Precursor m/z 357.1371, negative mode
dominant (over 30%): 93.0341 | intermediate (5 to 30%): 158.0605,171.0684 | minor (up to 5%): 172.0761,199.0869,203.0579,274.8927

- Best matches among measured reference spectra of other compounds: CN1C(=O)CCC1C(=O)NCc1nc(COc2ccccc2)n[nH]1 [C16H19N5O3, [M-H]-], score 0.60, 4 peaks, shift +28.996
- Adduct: [M+Cl]-
- exact_mass_neutral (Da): 322.1681
- Best-fit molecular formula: C20H22N2O2
- Which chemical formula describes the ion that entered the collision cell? C20H22ClN2O2-
- How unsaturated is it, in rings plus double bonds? 11
- What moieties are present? secondary amine, benzene ring, pyridine
- Please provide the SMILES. Cc1ccc2[nH]c(CNCCCOc3ccccc3)cc(=O)c2c1
- MS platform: Orbitrap ID-X
- CE: NCE 60%
